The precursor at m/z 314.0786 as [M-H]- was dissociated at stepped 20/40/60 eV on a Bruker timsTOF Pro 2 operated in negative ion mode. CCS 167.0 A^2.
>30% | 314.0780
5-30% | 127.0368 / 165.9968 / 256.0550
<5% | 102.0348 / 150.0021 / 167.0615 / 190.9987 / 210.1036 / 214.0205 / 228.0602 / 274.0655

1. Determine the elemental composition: C13H15F2N3O2S
2. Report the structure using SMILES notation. c1nn(C)cc1CCNS(=O)(=O)c1ccccc1C(F)F
